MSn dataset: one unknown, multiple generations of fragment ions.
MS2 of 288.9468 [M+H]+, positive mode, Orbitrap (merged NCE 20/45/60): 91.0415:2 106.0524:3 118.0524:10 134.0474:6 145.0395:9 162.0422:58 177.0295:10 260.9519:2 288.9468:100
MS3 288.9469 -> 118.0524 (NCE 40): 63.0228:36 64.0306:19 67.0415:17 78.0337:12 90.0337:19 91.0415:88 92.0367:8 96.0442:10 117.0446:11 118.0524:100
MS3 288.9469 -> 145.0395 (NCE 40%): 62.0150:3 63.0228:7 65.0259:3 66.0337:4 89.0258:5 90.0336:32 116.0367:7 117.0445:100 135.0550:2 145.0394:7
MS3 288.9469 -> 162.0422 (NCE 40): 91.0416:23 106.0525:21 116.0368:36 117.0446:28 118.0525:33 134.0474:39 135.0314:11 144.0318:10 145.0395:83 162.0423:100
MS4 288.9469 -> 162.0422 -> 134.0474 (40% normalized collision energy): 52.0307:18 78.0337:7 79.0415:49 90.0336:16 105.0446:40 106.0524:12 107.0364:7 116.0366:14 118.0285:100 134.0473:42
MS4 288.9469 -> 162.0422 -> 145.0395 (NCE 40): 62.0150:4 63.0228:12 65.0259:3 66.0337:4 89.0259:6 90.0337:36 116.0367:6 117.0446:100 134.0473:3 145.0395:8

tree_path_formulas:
C8H6IN2O2+ -(CIO2)-> C7H6N2+
C8H6IN2O2+ -(HIO)-> C8H5N2O+
C8H6IN2O2+ -(I)-> C8H6N2O2+ -(CO)-> C7H6N2O+
C8H6IN2O2+ -(I)-> C8H6N2O2+ -(HO)-> C8H5N2O+
- Deduce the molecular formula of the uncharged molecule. C8H5IN2O2
- Please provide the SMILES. O=C(O)c1cnc2c(I)c[nH]c2c1
